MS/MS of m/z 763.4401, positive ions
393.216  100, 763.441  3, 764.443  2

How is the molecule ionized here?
[2M+Na]+
Composition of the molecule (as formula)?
C22H30N2O3
Precursor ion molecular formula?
C44H60N4NaO6+
Instrument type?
Bruker timsTOF Pro 2
Which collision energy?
20 eV
Collision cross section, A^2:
269.4
